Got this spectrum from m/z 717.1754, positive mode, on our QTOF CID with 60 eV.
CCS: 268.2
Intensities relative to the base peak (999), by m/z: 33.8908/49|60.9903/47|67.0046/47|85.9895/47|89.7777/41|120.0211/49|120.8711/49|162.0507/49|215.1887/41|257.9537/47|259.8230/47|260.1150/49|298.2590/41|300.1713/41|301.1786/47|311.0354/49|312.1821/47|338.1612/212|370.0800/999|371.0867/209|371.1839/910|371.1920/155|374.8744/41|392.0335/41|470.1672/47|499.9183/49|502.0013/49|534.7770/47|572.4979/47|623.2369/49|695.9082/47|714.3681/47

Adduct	[2M+Na]+
Formula	C18H18ClNO4
Smiles	COc1cccc(C(CC(=O)O)NC(=O)c2ccc(Cl)cc2C)c1
